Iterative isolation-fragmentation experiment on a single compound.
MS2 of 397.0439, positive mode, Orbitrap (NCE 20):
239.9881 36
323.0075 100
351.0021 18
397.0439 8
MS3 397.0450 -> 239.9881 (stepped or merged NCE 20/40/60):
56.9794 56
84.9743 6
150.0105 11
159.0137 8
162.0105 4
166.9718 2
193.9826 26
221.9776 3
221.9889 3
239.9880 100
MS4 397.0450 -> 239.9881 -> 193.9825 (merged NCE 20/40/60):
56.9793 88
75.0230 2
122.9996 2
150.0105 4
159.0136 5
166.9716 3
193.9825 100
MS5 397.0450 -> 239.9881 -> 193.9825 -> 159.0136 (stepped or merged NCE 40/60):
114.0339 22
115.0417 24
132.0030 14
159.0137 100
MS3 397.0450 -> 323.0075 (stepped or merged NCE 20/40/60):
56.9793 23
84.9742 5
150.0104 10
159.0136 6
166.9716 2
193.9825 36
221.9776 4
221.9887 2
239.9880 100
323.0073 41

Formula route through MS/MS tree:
C17H18ClN2O3S2+ -(C3H6O2)-> C14H12ClN2OS2+
Q: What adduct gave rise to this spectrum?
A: [M+H]+
Q: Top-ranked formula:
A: C17H17ClN2O3S2
Q: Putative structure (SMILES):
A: CCOC(=O)C1CSCCN1C(=O)c1csc(-c2ccccc2Cl)n1
